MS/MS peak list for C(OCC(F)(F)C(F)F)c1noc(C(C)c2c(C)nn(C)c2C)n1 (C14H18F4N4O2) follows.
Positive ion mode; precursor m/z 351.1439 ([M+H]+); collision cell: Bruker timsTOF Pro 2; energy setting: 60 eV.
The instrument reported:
  [80.050] 7 C5H6N+
  [81.058] 7
  [82.065] 3
  [94.066] 4 C6H8N+
  [109.076] 4 C6H9N2+
  [121.076] 5 C7H9N2+
  [122.084] 10 C7H10N2+
  [137.108] 100 C8H13N2+
